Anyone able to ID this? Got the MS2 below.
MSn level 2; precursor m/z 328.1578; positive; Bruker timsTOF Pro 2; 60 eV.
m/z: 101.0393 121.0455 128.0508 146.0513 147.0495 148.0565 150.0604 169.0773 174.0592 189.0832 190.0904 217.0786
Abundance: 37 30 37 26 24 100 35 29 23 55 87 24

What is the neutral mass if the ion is [M+H]+? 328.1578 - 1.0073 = 327.1505 Da.
With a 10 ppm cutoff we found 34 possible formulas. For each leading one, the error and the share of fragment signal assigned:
C15H23FN3O2P -2.0 ppm, 94%
C17H18FN5O +3.0 ppm, 95%
C14H22FN5OS -7.3 ppm, 89%
C12H21N7O2S +8.5 ppm, 88%
Result: C17H18FN5O (+3.0 ppm, RDBE 11). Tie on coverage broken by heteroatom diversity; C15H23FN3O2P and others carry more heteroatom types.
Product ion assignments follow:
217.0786 C12H10FN2O+, loss of C5H9N3
190.0904 C11H11FN2+, loss of C6H8N3O
189.0832 C11H10FN2+, loss of C6H9N3O
174.0592 C10H7FN2+, loss of C7H12N3O
Fragmentation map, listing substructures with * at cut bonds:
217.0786 *C(=O)c1ccc(-n2nc(C)cc2C)c(F)c1
190.0904 *c1ccc(-n2nc(C)cc2C)c(F)c1
189.0832 *c1ccc(-n2nc(C)cc2C)c(F)c1
Hit: 4-(3,5-dimethyl-1H-pyrazol-1-yl)-N-(1-ethyl-1H-pyrazol-4-yl)-3-fluorobenzamide, C17H18FN5O, CCn1cc(NC(=O)c2ccc(-n3nc(C)cc3C)c(F)c2)cn1
Heads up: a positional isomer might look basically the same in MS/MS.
